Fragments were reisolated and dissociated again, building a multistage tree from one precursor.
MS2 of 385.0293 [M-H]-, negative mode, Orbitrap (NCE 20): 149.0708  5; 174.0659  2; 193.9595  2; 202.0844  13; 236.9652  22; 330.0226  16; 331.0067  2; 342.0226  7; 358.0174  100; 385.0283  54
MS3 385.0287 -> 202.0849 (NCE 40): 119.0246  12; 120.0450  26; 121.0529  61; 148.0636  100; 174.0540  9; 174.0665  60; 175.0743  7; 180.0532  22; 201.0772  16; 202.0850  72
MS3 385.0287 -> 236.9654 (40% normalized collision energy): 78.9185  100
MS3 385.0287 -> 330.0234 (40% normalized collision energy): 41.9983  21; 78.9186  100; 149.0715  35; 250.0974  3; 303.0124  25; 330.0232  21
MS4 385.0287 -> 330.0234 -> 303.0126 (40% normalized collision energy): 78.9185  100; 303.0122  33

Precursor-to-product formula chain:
C17H14BrN4O2- -(C7H4BrO)-> C10H10N4O-
C17H14BrN4O2- -(C2HNO)-> C15H13BrN3O- -(CHN)-> C14H12BrN2O-
1. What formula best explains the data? C17H15BrN4O2
2. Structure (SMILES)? O=C(Cn1c2c(c(=O)n3ncnc13)CCCC2)c1ccc(Br)cc1
